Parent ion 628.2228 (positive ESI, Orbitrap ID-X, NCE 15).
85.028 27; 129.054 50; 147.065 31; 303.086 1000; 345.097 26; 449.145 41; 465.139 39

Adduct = [M+NH4]+
Formula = C28H34O15
Precursor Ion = C28H38NO15+
Rdbe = 12
Smiles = COc1ccc(C2CC(=O)c3c(O)cc(OC4OC(CO)C(O)C(O)C4OC4OC(C)C(O)C(O)C4O)cc3O2)cc1O
Name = Neohesperidin
Reported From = Citrus reticulata, Citrus deliciosa, Citrus maxima, Citrus japonica and others
